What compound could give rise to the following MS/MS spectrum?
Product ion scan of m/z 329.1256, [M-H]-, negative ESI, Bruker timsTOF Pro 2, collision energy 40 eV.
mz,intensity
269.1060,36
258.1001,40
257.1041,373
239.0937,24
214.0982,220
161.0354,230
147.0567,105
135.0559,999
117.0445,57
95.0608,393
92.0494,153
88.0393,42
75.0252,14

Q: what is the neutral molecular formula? C16H18N4O4
Q: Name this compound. 3-{[4-(1,5-dimethyl-1H-pyrazole-4-amido)phenyl]formamido}propanoic acid
Q: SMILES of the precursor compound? Cc1c(C(=O)Nc2ccc(C(=O)NCCC(=O)O)cc2)cnn1C
